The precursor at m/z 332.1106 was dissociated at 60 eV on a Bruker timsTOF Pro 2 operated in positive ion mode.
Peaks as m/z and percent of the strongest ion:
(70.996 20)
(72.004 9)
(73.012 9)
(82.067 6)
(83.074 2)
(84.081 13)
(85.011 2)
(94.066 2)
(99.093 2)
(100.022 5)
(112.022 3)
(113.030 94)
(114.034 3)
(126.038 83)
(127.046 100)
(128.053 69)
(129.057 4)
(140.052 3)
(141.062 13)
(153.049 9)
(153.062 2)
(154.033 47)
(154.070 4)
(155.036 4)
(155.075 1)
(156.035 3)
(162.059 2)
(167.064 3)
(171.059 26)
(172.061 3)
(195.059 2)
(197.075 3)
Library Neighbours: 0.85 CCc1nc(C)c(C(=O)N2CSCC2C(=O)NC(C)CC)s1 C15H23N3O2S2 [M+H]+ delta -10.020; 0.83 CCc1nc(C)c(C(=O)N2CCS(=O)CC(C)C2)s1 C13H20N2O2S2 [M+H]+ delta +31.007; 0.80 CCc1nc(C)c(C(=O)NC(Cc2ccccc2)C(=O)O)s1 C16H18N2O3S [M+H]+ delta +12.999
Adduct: [M+H]+
Candidate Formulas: C11H22ClNO8 (-0.2 ppm), C13H21N3O3S2 (+2.7 ppm), C18H21NOS2 (-9.5 ppm); 62 CHNOPSFCl formulas within 10 ppm
Formula: C13H21N3O3S2
Diagnostic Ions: 84.081 = tetrahydropyridinium (piperidine type)
Smiles: CCc1nc(C)c(C(=O)NC2CCCN(S(C)(=O)=O)C2)s1
